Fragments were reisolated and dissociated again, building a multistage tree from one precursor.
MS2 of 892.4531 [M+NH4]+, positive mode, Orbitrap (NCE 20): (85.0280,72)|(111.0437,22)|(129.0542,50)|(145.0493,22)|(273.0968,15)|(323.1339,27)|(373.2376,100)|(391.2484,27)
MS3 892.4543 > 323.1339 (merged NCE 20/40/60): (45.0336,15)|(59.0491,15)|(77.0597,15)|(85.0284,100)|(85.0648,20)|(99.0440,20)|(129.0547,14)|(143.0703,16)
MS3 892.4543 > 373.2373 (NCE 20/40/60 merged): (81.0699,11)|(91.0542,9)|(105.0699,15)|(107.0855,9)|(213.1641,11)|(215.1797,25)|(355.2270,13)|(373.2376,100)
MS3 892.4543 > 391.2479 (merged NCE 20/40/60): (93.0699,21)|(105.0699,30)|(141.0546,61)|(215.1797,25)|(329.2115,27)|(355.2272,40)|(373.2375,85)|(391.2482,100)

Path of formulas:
C42H70NO19+ -(C19H37NO15)-> C23H33O4+
C42H70NO19+ -(C19H35NO14)-> C23H35O5+
- Based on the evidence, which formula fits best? C42H66O19
- Can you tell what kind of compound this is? Organic oxygen compounds > Organooxygen compounds > Carbohydrates and carbohydrate conjugates
- Putative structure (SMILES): COC1C(O)C(OC2CCC3(C)C(CCC45CCC6C7(COC(=O)C7)OC4(O)C6(C)CCC35)C2)OC(C)C1OC1OC(CO)C(OC2OC(CO)C(O)C(O)C2O)C(O)C1O
